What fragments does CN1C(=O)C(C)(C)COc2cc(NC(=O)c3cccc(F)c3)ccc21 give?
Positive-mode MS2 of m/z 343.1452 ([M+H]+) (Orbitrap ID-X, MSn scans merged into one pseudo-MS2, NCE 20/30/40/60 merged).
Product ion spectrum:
1) 75.023; 0.27
2) 95.029; 0.05
3) 113.040; 0.15
4) 123.024; 0.92
5) 123.035; 0.17
6) 135.055; 0.10
7) 136.039; 0.05
8) 137.047; 0.15
9) 257.072; 0.09
10) 258.080; 0.47
11) 273.103; 1.00
12) 343.145; 0.04
